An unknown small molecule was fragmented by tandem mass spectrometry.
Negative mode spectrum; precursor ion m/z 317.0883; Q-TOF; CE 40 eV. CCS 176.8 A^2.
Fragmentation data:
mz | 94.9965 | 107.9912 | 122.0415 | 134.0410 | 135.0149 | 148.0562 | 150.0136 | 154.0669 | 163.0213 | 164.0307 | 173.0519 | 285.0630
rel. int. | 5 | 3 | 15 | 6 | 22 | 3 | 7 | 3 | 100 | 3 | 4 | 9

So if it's [M-H]-, the molecule itself is 317.0883 + 1.0073 = 318.0956 Da.
Of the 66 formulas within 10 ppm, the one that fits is C15H15FN4OS (+1.6 ppm, RDBE 10).
Product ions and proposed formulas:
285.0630 C14H10FN4S-, loss of methanol (CH4O)
150.0136 C6H4N3S-, loss of C9H10FNO
148.0562 C9H7FN-, loss of C6H7N3OS
134.0410 C8H5FN-, loss of C7H9N3OS
122.0415 C7H5FN-, loss of C8H9N3OS
Possible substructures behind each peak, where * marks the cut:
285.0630 *Cc1cc(F)ccc1NCc1nc(-c2cccs2)n[nH]1
150.0136 *c1nc(-c2cccs2)n[nH]1
134.0410 *CNc1ccc(F)cc1C*
Record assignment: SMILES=COCc1cc(F)ccc1NCc1nc(-c2cccs2)n[nH]1; formula=C15H15FN4OS
